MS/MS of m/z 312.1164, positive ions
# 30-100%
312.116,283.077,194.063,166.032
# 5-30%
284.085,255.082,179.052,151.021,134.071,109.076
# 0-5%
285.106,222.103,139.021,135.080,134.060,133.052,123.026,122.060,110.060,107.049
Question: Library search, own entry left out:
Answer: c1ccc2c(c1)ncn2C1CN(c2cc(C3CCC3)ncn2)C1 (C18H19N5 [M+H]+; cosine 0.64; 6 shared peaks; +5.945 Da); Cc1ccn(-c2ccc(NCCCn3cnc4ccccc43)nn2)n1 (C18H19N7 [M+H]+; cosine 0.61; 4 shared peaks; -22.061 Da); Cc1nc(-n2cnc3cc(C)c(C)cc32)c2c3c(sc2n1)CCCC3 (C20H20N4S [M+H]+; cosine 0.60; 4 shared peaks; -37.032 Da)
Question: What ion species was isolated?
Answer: [M+H]+
Question: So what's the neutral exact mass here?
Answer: 311.1092
Question: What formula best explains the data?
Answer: C17H17N3OS
Question: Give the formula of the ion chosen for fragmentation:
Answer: C17H18N3OS+
Question: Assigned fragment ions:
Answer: 284.085 C15H14N3OS+; 283.077 C15H13N3OS+; 109.076 C6H9N2+
Question: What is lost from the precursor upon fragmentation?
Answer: C2H4 (ethylene) to 284.085
Question: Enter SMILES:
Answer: CCOc1ccc(-c2csc(Nc3cc(C)ccn3)n2)cc1
Question: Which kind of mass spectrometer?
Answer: Orbitrap ID-X
Question: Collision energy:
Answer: NCE 45%
